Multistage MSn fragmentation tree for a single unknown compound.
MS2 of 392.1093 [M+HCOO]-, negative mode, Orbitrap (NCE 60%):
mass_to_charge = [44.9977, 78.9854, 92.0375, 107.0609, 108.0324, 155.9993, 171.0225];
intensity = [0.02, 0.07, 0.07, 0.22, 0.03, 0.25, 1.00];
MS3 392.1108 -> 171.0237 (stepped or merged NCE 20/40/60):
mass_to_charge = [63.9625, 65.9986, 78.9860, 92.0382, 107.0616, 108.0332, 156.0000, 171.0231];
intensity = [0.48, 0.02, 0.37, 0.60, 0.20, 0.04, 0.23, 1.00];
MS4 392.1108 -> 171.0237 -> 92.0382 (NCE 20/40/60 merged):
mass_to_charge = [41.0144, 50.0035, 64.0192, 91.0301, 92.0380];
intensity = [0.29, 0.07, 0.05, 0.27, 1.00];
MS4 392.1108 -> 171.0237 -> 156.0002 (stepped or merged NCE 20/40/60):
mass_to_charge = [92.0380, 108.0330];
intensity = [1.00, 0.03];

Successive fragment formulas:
C15H20F2N3O5S- -(C9H13F2NO3)-> C6H7N2O2S- -(CH3O2S)-> C5H4N2-
C15H20F2N3O5S- -(C9H13F2NO3)-> C6H7N2O2S- -(CH3)-> C5H4N2O2S-
{"formula": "C14H19F2N3O3S", "smiles": "CS(=O)(=O)c1ccnc(NC(=O)NCCC2CCC(F)(F)C2)c1"}
